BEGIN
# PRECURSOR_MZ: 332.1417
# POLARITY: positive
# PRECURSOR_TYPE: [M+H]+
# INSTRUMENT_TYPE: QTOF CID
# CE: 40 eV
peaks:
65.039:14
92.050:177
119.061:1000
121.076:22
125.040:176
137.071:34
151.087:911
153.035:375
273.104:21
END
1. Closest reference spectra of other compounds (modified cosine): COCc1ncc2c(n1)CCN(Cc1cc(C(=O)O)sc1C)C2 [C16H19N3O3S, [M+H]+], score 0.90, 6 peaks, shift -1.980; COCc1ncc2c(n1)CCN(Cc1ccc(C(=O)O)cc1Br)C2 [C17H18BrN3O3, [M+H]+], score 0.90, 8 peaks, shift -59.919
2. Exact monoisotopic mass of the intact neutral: 331.1332
3. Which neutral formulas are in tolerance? C19H22ClNO2 (+1.6 ppm), C9H20ClF2N7O2 (+2.8 ppm), C17H18FN3O3 (+3.6 ppm); 55 CHNOPSFCl formulas within 10 ppm
4. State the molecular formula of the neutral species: C17H18FN3O3
5. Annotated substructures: carboxylic acid, methoxy, tertiary amine, benzene ring, pyrimidine, aryl fluoride
6. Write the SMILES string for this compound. COCc1ncc2c(n1)CCN(Cc1ccc(C(=O)O)cc1F)C2
